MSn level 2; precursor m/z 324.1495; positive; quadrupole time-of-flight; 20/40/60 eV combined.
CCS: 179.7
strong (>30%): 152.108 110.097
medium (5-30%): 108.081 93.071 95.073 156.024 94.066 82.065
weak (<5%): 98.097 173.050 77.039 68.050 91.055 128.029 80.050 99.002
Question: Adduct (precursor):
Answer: [M+H]+
Question: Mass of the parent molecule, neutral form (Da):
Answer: 323.1416
Question: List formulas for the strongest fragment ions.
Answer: 156.024 C5H6N3OS+; 152.108 C9H14NO+; 110.097 C7H12N+; 108.081 C7H10N+; 98.097 C6H12N+; 95.073 C6H9N+; 94.066 C6H8N+; 82.065 C5H8N+
Question: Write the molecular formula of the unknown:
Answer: C14H21N5O2S
Question: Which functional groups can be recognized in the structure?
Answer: amide, thioether
Question: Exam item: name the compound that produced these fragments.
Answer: 2-(3-{[1-(5-tert-butyl-1,3-oxazol-2-yl)ethyl]sulfanyl}-5-methyl-4H-1,2,4-triazol-4-yl)acetamide
Question: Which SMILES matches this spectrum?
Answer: Cc1nnc(SC(C)c2ncc(C(C)(C)C)o2)n1CC(N)=O
